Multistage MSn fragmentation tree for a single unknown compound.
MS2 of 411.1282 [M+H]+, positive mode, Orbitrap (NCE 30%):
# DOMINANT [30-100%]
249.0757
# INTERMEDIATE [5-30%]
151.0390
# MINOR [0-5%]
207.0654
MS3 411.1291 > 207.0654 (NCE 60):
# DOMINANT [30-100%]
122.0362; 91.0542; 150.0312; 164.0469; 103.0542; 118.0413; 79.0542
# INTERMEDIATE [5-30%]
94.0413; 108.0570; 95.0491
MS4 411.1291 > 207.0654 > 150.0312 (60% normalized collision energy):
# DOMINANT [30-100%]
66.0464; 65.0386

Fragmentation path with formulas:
C19H23O10+ -(C8H12O6)-> C11H11O4+ -(C3H5O)-> C8H6O3+
What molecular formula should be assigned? C19H22O10. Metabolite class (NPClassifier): Polyketides / Cyclic polyketides / 2-pyrone derivatives. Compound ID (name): Aloenin. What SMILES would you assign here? COc1cc(-c2c(C)cc(O)cc2OC2OC(CO)C(O)C(O)C2O)oc(=O)c1.
